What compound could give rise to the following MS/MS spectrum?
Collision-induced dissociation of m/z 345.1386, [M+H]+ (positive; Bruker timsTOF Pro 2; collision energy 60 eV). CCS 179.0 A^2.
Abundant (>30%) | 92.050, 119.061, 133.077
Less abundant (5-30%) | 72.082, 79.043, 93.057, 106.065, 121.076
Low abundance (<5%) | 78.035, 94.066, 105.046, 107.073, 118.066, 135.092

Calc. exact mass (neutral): 344.1307. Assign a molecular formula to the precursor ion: C17H21N4O2S+. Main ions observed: 133.077 C8H9N2+; 119.061 C7H7N2+; 92.050 C6H6N+. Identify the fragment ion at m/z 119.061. C7H7N2+. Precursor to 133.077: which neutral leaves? C9H12N2O2S. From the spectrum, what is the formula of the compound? C17H20N4O2S. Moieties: tertiary amine, nitrile, sulfonamide, benzene ring, pyridine. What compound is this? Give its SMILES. CN(C)CCN(Cc1ccccn1)S(=O)(=O)c1ccc(C#N)cc1.
